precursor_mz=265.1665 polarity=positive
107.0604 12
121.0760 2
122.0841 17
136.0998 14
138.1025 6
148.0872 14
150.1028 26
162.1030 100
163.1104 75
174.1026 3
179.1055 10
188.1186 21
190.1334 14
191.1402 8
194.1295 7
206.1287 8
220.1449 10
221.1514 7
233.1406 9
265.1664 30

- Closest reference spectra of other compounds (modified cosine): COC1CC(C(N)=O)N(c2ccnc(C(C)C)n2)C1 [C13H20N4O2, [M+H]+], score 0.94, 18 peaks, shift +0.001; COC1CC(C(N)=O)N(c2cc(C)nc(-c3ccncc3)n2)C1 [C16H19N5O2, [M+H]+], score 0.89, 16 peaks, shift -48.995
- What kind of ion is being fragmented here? [M+H]+
- Neutral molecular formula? C13H20N4O2
- List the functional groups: amide; methoxy; pyrrolidine; pyrimidine
- Compound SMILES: CCc1cc(N2CC(OC)CC2C(N)=O)nc(C)n1
- Instrument: Bruker timsTOF Pro 2
- Energy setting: 40 eV
- Collision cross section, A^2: 161.8
